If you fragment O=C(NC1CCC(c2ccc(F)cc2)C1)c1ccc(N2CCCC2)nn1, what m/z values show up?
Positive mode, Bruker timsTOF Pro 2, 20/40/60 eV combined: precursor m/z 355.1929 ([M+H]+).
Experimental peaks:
Ion at 70.065, int. 3; Ion at 81.045, int. 3; Ion at 95.060, int. 3; Ion at 109.045, int. 31; Ion at 120.081, int. 7; Ion at 148.077, int. 8; Ion at 150.103, int. 6; Ion at 151.062, int. 3; Ion at 176.083, int. 17; Ion at 193.109, int. 12; Ion at 355.193, int. 100
CCS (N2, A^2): 184.1
